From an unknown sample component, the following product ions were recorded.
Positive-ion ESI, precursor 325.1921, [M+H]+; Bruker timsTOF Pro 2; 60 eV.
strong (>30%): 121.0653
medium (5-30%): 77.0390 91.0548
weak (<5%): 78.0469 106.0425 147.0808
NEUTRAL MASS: 324.1838
FRAGMENTS: 121.0653 C8H9O+, 91.0548 C7H7+, 77.0390 C6H5+
FORMULA: C20H24N2O2
RDBE: 10
NAME: 1-(4-methoxyphenyl)-N-[(pyridin-2-yl)methyl]cyclohexane-1-carboxamide
SMILES: COc1ccc(C2(C(=O)NCc3ccccn3)CCCCC2)cc1
